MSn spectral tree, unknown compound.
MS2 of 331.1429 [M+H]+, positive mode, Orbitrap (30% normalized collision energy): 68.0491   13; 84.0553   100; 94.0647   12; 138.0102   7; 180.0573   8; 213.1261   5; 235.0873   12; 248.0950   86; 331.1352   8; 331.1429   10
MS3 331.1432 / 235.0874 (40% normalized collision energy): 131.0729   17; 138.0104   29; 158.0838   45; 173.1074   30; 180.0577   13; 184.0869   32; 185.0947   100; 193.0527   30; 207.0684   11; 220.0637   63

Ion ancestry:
C16H20ClN6+, minus C4H6N3 gives C12H14ClN3+
{"formula": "C16H19ClN6", "name": "1-(2-chlorophenyl)-N-[(1-methyl-1H-1,2,3-triazol-5-yl)methyl]-5-(propan-2-yl)-1H-pyrazol-4-amine", "smiles": "CC(C)c1c(NCc2cnnn2C)cnn1-c1ccccc1Cl"}
